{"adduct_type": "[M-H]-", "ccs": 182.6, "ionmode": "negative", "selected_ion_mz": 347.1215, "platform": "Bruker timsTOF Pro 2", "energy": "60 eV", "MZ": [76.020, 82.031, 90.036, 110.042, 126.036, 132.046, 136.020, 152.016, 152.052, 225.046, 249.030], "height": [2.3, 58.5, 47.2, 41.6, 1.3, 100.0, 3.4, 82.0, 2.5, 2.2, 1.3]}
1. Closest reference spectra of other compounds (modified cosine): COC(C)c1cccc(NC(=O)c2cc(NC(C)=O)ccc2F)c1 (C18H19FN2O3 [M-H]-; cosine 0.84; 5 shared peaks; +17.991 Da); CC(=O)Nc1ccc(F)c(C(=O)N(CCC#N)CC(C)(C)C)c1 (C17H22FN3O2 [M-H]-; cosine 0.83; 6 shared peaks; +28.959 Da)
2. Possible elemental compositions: C18H18F2N2O3 (+0.7 ppm), C10H22F2N4O5S (+2.5 ppm), C8H19F3N8O2S (-4.6 ppm), C14H14F2N8O (+8.4 ppm); 84 CHNOPSFCl formulas within 10 ppm
3. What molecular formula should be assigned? C18H18F2N2O3
4. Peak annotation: 152.016 C7H3FNO2-, 132.046 C8H6NO-, 110.042 C6H5FN-
5. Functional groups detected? amide; benzene ring; aryl fluoride
6. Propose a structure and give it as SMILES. CC(=O)Nc1ccc(F)c(C(=O)Nc2cc(F)ccc2OC(C)C)c1
